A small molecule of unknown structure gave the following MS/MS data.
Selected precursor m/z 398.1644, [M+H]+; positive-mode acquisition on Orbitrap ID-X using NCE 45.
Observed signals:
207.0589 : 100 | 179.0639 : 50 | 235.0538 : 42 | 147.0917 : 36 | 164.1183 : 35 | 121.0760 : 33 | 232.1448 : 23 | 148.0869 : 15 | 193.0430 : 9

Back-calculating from [M+H]+, 398.1644 - 1.0073 yields a neutral mass of 397.1571 Da.
Filtering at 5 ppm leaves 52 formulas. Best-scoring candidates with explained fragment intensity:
C20H23N5O2S -0.3 ppm, 100%
C11H25FN9O2PS -0.6 ppm, 100%
C18H25FN3O4P +1.1 ppm, 100%
C15H24ClN9S +1.8 ppm, 100%
C17H24FN5O3S -3.2 ppm, 100%
The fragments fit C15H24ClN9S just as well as C20H23N5O2S, but the true formula is C20H23N5O2S (-0.3 ppm, RDBE 12).
Diagnostic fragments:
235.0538 C11H11N2O2S+, loss of C9H13N3
207.0589 C10H11N2OS+, loss of C10H13N3O
179.0639 C9H11N2S+, loss of C11H13N3O2
164.1183 C9H14N3+, loss of C11H10N2O2S
147.0917 C9H11N2+, loss of C11H13N3O2S
Each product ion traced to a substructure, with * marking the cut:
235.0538 *C(=O)CCCN1C(=O)CSc2ncccc21
207.0589 *CCCN1C(=O)CSc2ncccc21
164.1183 *N1CCN(c2ccccn2)CC1
147.0917 *CCN(CC*)c1ccccn1
Conclusion: 1-{4-OXO-4-[4-(PYRIDIN-2-YL)PIPERAZIN-1-YL]BUTYL}-1H,2H,3H-PYRIDO[2,3-B][1,4]THIAZIN-2-ONE, C20H23N5O2S, C(CCC(=O)N1CCN(c2ccccn2)CC1)N1C(=O)CSc2ncccc21.
